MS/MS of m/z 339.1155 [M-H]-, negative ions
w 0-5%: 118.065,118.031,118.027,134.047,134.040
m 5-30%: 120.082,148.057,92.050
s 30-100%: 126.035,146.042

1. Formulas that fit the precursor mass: C19H17FN2O3 (+1.3 ppm), C14H21ClN6S (-2.7 ppm), C14H23F3N2S2 (-7.9 ppm), C16H21FN2O3S (-8.6 ppm); 69 CHNOPSFCl formulas within 10 ppm
2. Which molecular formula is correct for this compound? C19H17FN2O3
3. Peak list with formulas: 148.057 C9H7FN-; 146.042 C9H5FN-; 126.035 C9H4N-; 120.082 C8H10N-; 118.065 C8H8N-; 92.050 C6H6N-
4. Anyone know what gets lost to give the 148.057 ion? C10H9NO3
5. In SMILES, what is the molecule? O=C(O)CCc1ccc(NC(=O)Cc2c[nH]c3ccc(F)cc23)cc1
6. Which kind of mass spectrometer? Bruker timsTOF Pro 2
7. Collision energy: 60 eV
8. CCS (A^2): 171.4
